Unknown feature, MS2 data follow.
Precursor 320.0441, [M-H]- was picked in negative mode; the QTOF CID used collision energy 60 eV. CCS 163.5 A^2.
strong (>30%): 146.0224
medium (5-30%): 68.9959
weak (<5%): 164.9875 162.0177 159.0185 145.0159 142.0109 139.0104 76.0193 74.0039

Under [M-H]-, neutral M equals 320.0441 + 1.0073 = 321.0514 Da.
Formula: C10H10F3N5O2S, +2.0 ppm, RDBE 7 (one of 76 candidates at 10 ppm).
Diagnostic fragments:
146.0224 C6H3F3N-, loss of C4H6N4O2S
76.0193 C5H2N-, loss of C5H7F3N4O2S
68.9959 CF3-, loss of C9H9N5O2S
On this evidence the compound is N-[(4-methyl-4H-1,2,4-triazol-3-yl)methyl]-6-(trifluoromethyl)pyridine-3-sulfonamide (C10H10F3N5O2S), SMILES Cn1cnnc1CNS(=O)(=O)c1ccc(C(F)(F)F)nc1.
